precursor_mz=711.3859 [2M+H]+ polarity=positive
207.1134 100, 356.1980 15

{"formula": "C20H25N3O3", "rdbe": "10", "smiles": "C(=O)(Nc1cc(C)ccc1C)C(C)Nc1ccc(NC(=O)COC)cc1", "instrument": "Bruker timsTOF Pro 2", "collision_energy": "40 eV", "ccs": "272.5"}
